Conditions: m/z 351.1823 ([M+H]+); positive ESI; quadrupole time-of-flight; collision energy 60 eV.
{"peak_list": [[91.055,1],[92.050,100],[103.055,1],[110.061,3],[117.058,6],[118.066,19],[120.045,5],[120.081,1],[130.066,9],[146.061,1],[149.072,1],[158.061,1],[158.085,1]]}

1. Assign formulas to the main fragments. 130.066 C9H8N+; 118.066 C8H8N+; 92.050 C6H6N+
2. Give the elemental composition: C20H22N4O2
3. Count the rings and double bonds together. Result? 12
4. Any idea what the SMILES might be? Cc1cccc(C(=O)NCC2CC(=O)N(C3CC3)C2c2cccnc2)n1
